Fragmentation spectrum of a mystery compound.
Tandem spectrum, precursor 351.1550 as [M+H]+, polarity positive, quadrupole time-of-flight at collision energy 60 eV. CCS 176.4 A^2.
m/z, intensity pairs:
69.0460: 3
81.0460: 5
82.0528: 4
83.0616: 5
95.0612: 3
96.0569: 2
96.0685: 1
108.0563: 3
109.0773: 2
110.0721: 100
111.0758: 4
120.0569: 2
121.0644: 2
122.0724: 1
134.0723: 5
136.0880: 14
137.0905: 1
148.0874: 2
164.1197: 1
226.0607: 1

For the [M+H]+ case the neutral comes to 351.1550 - 1.0073 = 350.1477 Da.
Accurate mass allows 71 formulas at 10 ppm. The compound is C16H17F3N6 (+3.0 ppm, 10 rings plus double bonds).
Fragment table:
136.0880 C7H10N3+, loss of C9H8F3N3
134.0723 C7H8N3+, loss of C9H10F3N3
110.0721 C5H8N3+, loss of C11H10F3N3
83.0616 C4H7N2+, loss of C12H11F3N4
81.0460 C4H5N2+, loss of C12H13F3N4
Bond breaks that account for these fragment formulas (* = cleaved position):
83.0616 *c1nccn1C
81.0460 *c1nccn1C
Output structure Cn1ccnc1N1CCC(Nc2nc(C(F)(F)F)ccc2C#N)CC1, formula C16H17F3N6.
